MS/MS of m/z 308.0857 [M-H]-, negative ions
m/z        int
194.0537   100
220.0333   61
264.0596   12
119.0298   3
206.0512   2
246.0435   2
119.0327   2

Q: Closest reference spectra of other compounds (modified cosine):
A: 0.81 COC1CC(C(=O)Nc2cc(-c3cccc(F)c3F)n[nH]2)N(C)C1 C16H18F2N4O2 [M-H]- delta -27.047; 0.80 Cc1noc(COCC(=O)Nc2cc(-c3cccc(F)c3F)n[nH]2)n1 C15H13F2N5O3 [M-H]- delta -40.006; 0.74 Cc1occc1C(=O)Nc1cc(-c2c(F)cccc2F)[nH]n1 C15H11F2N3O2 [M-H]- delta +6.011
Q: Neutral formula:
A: C14H13F2N3O3
Q: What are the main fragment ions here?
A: 264.0596 C12H8F2N3O2-, 220.0333 C10H4F2N3O-, 194.0537 C9H6F2N3-
Q: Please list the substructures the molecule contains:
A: amide; benzene ring; pyrazole; aryl fluoride
Q: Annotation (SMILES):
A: O=C(Nc1cc(-c2c(F)cccc2F)[nH]n1)C1COCCO1
Q: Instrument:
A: Bruker timsTOF Pro 2
Q: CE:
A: 40 eV
Q: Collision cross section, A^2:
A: 172.5
